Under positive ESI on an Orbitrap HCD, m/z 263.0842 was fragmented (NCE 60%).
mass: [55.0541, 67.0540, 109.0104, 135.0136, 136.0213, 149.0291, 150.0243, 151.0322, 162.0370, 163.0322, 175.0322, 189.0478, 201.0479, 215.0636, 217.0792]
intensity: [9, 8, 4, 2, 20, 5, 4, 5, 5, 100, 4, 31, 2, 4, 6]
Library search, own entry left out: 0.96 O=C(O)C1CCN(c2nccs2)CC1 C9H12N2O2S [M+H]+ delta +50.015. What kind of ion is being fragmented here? [M+H]+. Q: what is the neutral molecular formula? C13H14N2O2S. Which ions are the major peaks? 189.0478 C10H9N2S+; 163.0322 C8H7N2S+; 136.0213 C7H6NS+. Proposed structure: O=C(O)C1CCN(c2nc3ccccc3s2)CC1. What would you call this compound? 1-(1,3-benzothiazol-2-yl)piperidine-4-carboxylic acid.
